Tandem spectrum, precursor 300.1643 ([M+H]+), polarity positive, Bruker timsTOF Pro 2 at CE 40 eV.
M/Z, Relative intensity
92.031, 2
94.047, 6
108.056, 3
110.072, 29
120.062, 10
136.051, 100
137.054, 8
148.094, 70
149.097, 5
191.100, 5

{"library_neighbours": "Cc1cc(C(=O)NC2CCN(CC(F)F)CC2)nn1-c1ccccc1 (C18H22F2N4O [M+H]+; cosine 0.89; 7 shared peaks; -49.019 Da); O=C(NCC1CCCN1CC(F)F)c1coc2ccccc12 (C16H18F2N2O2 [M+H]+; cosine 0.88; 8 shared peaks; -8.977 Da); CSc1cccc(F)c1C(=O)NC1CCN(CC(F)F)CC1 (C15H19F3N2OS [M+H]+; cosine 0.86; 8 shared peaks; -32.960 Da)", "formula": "C13H19F2N5O", "fragments": "191.100 C8H13F2N2O+, 148.094 C7H12F2N+, 136.051 C6H6N3O+, 120.062 C5H8F2N+, 94.047 C3H6F2N+", "name": "3-{[1-(2,2-difluoroethyl)pyrrolidin-2-yl]methyl}-1-(3-methylpyridazin-4-yl)urea", "smiles": "Cc1nnccc1NC(=O)NCC1CCCN1CC(F)F"}
